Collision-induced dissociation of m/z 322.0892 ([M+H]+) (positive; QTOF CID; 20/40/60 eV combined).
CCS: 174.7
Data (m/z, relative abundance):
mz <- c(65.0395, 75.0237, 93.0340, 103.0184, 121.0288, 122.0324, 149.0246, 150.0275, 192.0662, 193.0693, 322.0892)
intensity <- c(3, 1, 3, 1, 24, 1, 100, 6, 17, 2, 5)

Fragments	121.0288 C7H5O2+
Formula	C16H13F2NO4
Rdbe	10
Smiles	O=C(O)c1cccc(C(=O)NCCOc2ccc(F)cc2F)c1
Name	3-{[2-(2,4-difluorophenoxy)ethyl]carbamoyl}benzoic acid
